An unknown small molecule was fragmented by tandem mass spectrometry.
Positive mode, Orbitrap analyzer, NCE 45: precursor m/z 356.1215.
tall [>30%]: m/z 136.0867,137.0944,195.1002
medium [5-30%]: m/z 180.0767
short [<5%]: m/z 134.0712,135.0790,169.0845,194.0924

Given [M+H]+, one obtains M = 356.1215 - 1.0073 = 355.1142 Da.
Mass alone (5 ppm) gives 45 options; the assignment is C16H16F3N3O3, error -0.4 ppm, RDBE 9.
The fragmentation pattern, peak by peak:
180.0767 C8H10N3O2+, loss of C8H7F3O
137.0944 C7H11N3+, loss of C9H6F3O3
136.0867 C7H10N3+, loss of C9H7F3O3
Product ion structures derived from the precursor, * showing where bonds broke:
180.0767 *c1nnc2n1CC(C(=O)OC)CC2
137.0944 *Cc1nnc2n1CC(*)CC2
136.0867 *Cc1nnc2n1CC(*)CC2
We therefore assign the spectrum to COC(=O)C1CCc2nnc(COc3cccc(C(F)(F)F)c3)n2C1, a compound of formula C16H16F3N3O3.
